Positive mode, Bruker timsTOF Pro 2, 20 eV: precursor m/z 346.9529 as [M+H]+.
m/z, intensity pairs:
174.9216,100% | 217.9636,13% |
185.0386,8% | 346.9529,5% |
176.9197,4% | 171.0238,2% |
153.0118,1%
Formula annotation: C11H11BrN2O2S2. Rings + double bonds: 7. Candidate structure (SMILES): CN(Cc1cc(Br)cs1)Cc1nc(C(=O)O)cs1.
